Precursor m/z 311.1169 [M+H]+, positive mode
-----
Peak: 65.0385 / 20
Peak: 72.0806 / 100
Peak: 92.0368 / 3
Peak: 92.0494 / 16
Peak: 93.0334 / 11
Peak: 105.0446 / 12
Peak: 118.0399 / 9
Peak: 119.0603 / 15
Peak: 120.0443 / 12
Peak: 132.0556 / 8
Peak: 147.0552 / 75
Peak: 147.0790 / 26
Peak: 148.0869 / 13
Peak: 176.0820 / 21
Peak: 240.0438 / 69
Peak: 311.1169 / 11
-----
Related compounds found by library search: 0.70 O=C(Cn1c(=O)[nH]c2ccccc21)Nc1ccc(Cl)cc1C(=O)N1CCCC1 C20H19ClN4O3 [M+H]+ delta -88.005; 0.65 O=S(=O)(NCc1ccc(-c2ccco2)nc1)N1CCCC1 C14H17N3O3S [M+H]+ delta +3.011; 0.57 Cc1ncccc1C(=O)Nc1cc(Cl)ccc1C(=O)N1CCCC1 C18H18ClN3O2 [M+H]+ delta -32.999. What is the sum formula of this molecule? C13H18N4O3S. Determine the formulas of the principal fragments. 240.0438 C9H10N3O3S+; 176.0820 C9H10N3O+; 148.0869 C8H10N3+; 147.0790 C8H9N3+; 147.0552 C8H7N2O+; 119.0603 C7H7N2+; 105.0446 C6H5N2+; 72.0806 C4H10N+. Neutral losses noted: C4H9N (pyrrolidine) to 240.0438. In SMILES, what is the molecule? C1CCCN1S(=O)(=O)NCCn1cc(-c2ccoc2)cn1. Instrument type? Orbitrap ID-X, MSn scans merged into one pseudo-MS2. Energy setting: NCE 20/30/40/60 merged.
